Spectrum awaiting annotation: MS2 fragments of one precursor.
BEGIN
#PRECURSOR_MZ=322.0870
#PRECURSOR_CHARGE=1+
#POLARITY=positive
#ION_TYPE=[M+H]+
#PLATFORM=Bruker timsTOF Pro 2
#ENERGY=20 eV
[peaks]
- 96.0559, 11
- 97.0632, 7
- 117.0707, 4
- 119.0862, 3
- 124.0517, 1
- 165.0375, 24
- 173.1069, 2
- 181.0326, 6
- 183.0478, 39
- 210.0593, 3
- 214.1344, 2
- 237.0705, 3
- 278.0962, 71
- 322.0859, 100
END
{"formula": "C14H15N3O4S", "smiles": "Cn1ncc(NS(=O)(=O)c2ccc3c(c2)CCC3)c1C(=O)O"}
